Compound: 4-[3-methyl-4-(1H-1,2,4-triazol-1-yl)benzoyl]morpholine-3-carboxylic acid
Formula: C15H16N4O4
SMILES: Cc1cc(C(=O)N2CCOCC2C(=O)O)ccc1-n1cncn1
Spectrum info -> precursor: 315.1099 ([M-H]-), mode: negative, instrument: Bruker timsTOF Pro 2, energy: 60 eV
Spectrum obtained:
# mz|Abundance
68.0255|0.54
131.0618|0.09
157.0649|0.32
158.0726|1.00
Ion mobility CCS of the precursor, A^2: 179.3
